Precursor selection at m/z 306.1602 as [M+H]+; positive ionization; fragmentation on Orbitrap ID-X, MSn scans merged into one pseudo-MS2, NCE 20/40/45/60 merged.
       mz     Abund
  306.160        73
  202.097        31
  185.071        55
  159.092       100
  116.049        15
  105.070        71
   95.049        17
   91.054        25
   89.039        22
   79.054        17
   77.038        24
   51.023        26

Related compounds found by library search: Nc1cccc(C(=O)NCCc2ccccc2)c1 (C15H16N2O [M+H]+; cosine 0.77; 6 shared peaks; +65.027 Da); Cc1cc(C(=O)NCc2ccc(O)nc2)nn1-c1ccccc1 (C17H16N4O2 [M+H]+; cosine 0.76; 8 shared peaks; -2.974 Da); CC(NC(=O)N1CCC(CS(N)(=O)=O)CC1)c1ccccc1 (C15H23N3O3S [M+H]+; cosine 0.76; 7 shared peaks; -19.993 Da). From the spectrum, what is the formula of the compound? C19H19N3O. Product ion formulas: 202.097 C11H12N3O+; 185.071 C11H9N2O+; 159.092 C10H11N2+; 105.070 C8H9+; 91.054 C7H7+; 89.039 C7H5+; 79.054 C6H7+; 77.038 C6H5+. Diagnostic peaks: 91.054 = benzyl/tropylium, 77.038 = phenyl. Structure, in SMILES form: Cc1cc(C(=O)NC(C)c2ccccc2)n(-c2ccccc2)n1.
